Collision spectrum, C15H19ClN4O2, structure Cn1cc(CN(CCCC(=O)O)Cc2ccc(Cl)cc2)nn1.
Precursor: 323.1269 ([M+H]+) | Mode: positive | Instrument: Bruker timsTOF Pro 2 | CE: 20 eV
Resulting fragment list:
97.077:11 125.016:56 228.079:9 240.079:21 295.121:14 323.128:100
CCS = 173.2
